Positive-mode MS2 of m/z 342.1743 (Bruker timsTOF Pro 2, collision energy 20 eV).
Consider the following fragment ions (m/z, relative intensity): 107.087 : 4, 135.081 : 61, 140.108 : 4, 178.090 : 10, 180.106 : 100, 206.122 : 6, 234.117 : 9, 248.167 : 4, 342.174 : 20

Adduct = [M+H]+
Formula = C17H27NO4S
Smiles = CCN(C(=O)C(C)Oc1ccc(C)cc1)C(C)CS(=O)(=O)CC
